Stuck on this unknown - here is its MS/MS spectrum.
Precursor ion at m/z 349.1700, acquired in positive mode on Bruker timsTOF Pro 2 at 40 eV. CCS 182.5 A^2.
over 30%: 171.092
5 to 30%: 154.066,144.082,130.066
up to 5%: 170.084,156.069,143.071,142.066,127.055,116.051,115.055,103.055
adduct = [M+H]+
formula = C17H24N4O2S
smiles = Cn1cc(CN2CCC(NS(C)(=O)=O)CC2)c(-c2ccccc2)n1
